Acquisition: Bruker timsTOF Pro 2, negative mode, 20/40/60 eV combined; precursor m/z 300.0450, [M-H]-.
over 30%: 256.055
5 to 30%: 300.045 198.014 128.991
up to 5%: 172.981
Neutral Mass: 301.0517
Precursor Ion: C13H12ClFNO4-
Fragments: 256.055 C12H12ClFNO2-; 198.014 C9H6ClFNO-; 128.991 C6H3ClF-
Neutral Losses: CO2 (carbon dioxide) to 256.055
Formula: C13H13ClFNO4
Rdbe: 7
Groups: carboxylic acid; amide; benzene ring; morpholine; aryl fluoride; aryl chloride
Smiles: C(C(=O)O)C1COCCN1C(=O)c1ccc(F)c(Cl)c1
Name: 2-[4-(3-chloro-4-fluorobenzoyl)morpholin-3-yl]acetic acid
